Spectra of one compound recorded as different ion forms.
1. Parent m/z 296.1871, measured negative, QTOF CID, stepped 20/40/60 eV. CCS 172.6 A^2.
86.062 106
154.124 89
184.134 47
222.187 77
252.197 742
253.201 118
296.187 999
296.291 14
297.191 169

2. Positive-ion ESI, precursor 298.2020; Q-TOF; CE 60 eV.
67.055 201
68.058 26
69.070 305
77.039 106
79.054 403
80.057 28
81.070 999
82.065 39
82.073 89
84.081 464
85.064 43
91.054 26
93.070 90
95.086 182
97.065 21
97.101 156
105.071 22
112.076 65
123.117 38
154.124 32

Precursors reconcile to 297.1944 from 296.1871 as [M-H]-; 297.1947 from 298.2020 as [M+H]+.
1. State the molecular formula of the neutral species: C16H27NO4
2. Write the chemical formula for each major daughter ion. from the [M-H]- precursor, 252.197 C15H26NO2-, 222.187 C14H24NO-, 184.134 C10H18NO2-, 154.124 C9H16NO-, 86.062 C4H8NO-
3. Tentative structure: CC(C)(CC1CCOCC1)C(=O)N1CCCC(C(=O)O)C1
